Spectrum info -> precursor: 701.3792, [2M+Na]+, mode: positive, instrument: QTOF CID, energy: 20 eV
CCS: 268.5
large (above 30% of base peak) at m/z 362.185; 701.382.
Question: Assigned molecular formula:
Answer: C20H25N3O2
